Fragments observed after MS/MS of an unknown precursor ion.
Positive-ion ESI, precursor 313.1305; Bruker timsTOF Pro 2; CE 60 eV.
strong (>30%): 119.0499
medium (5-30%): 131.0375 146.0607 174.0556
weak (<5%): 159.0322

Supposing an [M+H]+ ion, M works out to 313.1305 - 1.0073 = 312.1232 Da.
41 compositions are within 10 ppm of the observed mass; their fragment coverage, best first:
C13H17FN4O4 -0.5 ppm, 100%
C9H16N10OS +1.0 ppm, 100%
C16H16N4O3 +3.1 ppm, 100%
Parsimony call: C16H16N4O3 (+3.1 ppm, RDBE 11) beats C13H17FN4O4, which covers the fragments equally but needs more heteroatom kinds.
Fragment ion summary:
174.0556 C10H8NO2+, loss of C6H9N3O
146.0607 C9H8NO+, loss of C7H9N3O2
Substructures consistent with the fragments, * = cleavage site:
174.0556 *C(=O)c1cc2cc(OC)ccc2[nH]1
146.0607 *c1cc2cc(OC)ccc2[nH]1
Everything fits c1(CNC(=O)c2cc3cc(OC)ccc3[nH]2)nnc(C2CC2)o1, a C16H16N4O3 molecule.
